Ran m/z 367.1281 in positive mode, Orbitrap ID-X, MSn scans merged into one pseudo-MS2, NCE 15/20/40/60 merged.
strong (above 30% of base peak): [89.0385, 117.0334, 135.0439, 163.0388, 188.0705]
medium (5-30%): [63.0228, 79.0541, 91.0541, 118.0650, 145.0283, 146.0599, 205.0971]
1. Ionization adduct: [M+H]+
2. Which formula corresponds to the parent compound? C20H18N2O5
3. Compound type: Organic acids and derivatives > Carboxylic acids and derivatives
4. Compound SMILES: O=C(C=Cc1ccc(O)c(O)c1)NC(Cc1c[nH]c2ccccc12)C(=O)O
5. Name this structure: N-Caffeoyltryptophan
